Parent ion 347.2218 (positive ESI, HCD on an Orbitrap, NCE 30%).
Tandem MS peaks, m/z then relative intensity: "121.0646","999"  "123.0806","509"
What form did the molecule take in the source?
[M+H]+
What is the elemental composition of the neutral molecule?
C21H30O4
What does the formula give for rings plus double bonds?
7
NPClassifier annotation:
Terpenoids; Steroids
Inferred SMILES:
C12=CC(=O)CCC1(C)C1C(O)CC3(C)C(C(=O)CO)CCC3C1CC2
What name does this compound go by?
Corticosterone
Which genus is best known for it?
Homo
